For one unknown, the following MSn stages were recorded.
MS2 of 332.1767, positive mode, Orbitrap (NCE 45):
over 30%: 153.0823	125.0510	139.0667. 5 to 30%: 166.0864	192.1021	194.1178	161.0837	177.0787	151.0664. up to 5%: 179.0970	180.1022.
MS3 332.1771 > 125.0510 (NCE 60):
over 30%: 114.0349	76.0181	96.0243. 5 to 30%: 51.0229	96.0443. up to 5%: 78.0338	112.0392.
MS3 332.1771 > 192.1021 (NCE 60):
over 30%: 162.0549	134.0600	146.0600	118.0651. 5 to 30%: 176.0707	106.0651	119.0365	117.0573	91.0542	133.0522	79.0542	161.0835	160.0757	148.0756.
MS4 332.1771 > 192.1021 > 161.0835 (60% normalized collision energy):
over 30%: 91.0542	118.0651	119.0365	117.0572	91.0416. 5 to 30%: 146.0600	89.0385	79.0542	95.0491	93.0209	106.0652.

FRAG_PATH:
C18H23FN3O2+ -(C12H17NO2)-> C6H6FN2+
C18H23FN3O2+ -(C7H9FN2)-> C11H14NO2+ -(CH3O)-> C10H11NO+
So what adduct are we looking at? [M+H]+
Identify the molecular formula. C18H22FN3O2
Report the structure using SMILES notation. COc1cc(OC)cc(N2CCCN(c3cccc(F)n3)CC2)c1
